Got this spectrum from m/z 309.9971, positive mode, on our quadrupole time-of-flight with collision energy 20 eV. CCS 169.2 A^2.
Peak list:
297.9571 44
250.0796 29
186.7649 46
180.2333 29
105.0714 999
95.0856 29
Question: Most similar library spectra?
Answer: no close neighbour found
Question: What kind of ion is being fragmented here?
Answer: [M+H]+
Question: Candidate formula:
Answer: C10H12ClNO4S2
Question: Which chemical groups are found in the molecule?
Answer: carboxylic acid; sulfonamide; pyrrolidine; thiophene; aryl chloride
Question: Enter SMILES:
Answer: CC1CCN(S(=O)(=O)c2ccc(Cl)s2)C1C(=O)O
